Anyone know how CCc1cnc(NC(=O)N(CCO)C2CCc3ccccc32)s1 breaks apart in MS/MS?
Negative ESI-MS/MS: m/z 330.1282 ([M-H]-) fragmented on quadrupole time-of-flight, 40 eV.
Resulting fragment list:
peakList <- data.frame(mz = c(97.993, 115.055, 126.026, 127.033, 157.076, 158.097, 214.099, 244.110),
  intensity = c(14, 19, 10, 100, 17, 18, 28, 38))
